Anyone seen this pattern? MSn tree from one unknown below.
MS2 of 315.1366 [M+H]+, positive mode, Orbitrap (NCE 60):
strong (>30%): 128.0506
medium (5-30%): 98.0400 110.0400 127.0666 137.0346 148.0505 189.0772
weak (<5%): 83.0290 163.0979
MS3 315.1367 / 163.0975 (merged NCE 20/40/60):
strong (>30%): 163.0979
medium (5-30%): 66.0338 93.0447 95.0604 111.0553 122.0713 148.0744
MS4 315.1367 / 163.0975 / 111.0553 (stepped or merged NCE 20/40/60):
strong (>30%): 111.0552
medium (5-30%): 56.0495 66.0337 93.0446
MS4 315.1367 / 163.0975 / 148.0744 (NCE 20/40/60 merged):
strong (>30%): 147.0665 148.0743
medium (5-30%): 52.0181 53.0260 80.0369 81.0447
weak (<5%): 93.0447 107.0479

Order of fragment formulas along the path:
C15H16FN6O+, minus C7H5FN2O gives C8H11N4+, minus CH3 gives C7H8N4+
- Assigned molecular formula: C15H15FN6O
- Assigned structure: Cc1nn(C)c2ncc(NC(=O)NCc3ncccc3F)cc12
